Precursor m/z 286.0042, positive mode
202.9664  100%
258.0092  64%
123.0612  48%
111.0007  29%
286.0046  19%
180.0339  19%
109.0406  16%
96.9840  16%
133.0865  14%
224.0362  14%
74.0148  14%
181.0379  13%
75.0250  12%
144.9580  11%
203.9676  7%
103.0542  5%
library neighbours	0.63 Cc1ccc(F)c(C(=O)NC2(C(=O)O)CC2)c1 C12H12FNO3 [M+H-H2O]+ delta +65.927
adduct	[M+H-H2O]+
neutral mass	303.0065
candidate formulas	C12H11Cl2NO4 (+3.2 ppm), C9H7F2N5OS2 (+4.9 ppm), C10H9NO8S (+8.6 ppm); 63 CHNOPSFCl formulas within 10 ppm
formula	C12H11Cl2NO4
precursor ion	C12H10Cl2NO3+
smiles	COc1c(Cl)cc(C(=O)NC2(C(=O)O)CC2)cc1Cl
name	1-(3,5-dichloro-4-methoxybenzamido)cyclopropane-1-carboxylic acid
instrument	Bruker timsTOF Pro 2
collision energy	stepped 20/40/60 eV
ccs	162.9
